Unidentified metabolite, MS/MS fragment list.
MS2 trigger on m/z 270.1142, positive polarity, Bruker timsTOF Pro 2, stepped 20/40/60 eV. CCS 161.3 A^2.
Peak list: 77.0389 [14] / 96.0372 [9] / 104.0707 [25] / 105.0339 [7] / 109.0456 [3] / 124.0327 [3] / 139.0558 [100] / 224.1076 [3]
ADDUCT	[M+H]+
FORMULA	C13H16FNO4
SMILES	CCC(NC(=O)Cc1ccc(OC)c(F)c1)C(=O)O
NAME	2-[2-(3-fluoro-4-methoxyphenyl)acetamido]butanoic acid
